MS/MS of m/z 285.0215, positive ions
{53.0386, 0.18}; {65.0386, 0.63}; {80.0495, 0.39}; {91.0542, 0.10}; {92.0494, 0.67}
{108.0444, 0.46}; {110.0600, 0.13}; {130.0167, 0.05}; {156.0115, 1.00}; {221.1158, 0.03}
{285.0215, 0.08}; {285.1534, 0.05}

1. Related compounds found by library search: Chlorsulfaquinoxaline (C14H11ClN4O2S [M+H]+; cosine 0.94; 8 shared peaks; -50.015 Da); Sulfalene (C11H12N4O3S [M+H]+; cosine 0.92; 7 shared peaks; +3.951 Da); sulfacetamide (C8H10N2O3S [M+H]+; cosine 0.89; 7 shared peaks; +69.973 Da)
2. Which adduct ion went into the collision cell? [M+H]+
3. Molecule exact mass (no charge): 284.0135
4. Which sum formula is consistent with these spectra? C10H9ClN4O2S
5. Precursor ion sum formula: C10H10ClN4O2S+
6. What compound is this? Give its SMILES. n1nc(Cl)ccc1NS(=O)(=O)c1ccc(N)cc1
7. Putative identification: Sulfachloropyridazine
8. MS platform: Orbitrap ID-X, MSn scans merged into one pseudo-MS2
9. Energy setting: NCE 20/30/40/60 merged
